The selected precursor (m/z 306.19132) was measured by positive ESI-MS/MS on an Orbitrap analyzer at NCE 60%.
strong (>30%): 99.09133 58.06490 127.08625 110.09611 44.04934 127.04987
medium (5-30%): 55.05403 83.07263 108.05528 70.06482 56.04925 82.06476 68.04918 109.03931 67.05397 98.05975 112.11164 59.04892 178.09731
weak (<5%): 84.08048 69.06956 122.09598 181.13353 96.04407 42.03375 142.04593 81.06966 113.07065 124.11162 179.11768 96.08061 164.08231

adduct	[M+H]+
neutral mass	305.1852
fragments	127.08625 C6H11N2O+, 99.09133 C5H11N2+, 58.06490 C3H8N+
diagnostic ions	70.06482 = pyrrolinium (proline/pyrrolidine immonium)
formula	C15H23N5O2
rdbe	7
smiles	CN1CCC(N2CCC(NC(=O)c3cn(C)cn3)CC2)C1=O
